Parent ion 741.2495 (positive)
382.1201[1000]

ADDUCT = [2M+Na]+
FORMULA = C18H21N3O3S
RDBE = 10
INSTRUMENT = Bruker timsTOF Pro 2
COLLISION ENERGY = 20/40/60 eV combined
CCS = 265.6
